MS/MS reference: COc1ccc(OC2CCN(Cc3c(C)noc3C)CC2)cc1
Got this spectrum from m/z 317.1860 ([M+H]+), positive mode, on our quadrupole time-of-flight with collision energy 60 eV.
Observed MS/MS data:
68.050 (100, C4H6N+), 82.065 (3, C5H8N+), 84.081 (8, C5H10N+), 110.061 (12, C6H8NO+)
CCS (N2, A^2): 183.8
